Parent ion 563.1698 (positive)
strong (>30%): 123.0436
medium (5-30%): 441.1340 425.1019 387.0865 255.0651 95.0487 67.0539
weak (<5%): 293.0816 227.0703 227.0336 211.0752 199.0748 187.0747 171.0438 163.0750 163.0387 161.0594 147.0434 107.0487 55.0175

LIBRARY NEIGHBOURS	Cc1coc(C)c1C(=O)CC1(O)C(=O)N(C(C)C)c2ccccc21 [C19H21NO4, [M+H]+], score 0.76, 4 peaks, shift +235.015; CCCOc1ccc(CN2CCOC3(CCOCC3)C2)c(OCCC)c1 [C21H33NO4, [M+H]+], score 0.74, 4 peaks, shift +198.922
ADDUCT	[M+H]+
NEUTRAL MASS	562.1628
CANDIDATE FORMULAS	C34H26O8 (-0.4 ppm), C19H36ClN4O9PS (-0.7 ppm), C22H29F2N4O9P (-2.7 ppm), C22H35Cl2F6O3P (+3.6 ppm), C19H28Cl2F4N8O3 (+4.9 ppm); 353 CHNOPSFCl formulas within 5 ppm
FORMULA	C34H26O8
SMILES	c1(O)ccc(C23Oc4cc(O)ccc4C4CC(C)=CC(c5c(O)cc(-c6cc7ccc(O)cc7o6)cc5O2)C43)c(O)c1
NAME	Albanol A
MAIN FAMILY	Moraceae
INSTRUMENT	Orbitrap ID-X
COLLISION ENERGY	NCE 60%
